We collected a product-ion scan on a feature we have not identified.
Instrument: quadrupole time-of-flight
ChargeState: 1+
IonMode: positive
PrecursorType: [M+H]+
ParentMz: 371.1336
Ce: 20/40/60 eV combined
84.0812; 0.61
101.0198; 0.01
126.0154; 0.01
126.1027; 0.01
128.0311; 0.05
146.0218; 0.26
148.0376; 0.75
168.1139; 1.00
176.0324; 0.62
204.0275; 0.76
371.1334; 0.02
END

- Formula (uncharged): C16H17F3N4O3
- Annotation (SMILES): Cc1nc(C2CCCCN2C(=O)Cn2cccc(C(F)(F)F)c2=O)no1
